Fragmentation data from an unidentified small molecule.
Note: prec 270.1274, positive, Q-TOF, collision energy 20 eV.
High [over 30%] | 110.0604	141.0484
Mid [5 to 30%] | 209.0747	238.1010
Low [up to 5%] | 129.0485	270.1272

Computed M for [M+H]+: 270.1274 - 1.0073 = 269.1201
The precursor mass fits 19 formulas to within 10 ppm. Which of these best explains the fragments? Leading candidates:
C12H19N3O2S +1.2 ppm, 100%
C11H21ClFNO3 +2.7 ppm, 63%
C10H21FNO4P +3.3 ppm, 65%
C14H20ClNO2 +6.9 ppm, 42%
Fragment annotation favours C12H19N3O2S, with a +1.2 ppm error and RDBE of 5.
Product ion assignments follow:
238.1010 C11H16N3OS+, loss of methanol (CH4O)
209.0747 C10H13N2OS+, loss of C2H7NO
141.0484 C6H9N2S+, loss of C6H11NO2
129.0485 C5H9N2S+, loss of C7H11NO2
110.0604 C6H8NO+, loss of C6H12N2OS
Bond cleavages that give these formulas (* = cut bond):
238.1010 *C1(C(=O)Nc2nc(C)c(C)s2)CCNCC1
129.0485 *Nc1nc(C)c(C)s1
110.0604 *C(=O)C1(*)CCNCC1
So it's COC1(C(=O)Nc2nc(C)c(C)s2)CCNCC1, which fits C12H19N3O2S.
